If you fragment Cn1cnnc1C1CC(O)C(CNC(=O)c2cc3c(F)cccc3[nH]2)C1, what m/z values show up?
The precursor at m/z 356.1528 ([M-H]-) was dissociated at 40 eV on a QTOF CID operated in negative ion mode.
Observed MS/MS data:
peak_mz    Int.
134.041    1.00
356.156    0.16
177.047    0.09
CCS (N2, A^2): 179.1
